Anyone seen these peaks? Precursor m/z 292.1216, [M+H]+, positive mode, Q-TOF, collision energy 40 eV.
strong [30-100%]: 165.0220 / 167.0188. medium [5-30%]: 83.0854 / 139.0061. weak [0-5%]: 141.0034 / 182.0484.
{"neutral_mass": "291.1138", "formula": "C15H18ClN3O", "rdbe": "8", "groups": "amide, pyridine, imidazole, aryl chloride", "smiles": "O=C(NCc1cn2cc(Cl)ccc2n1)C1CCCCC1"}
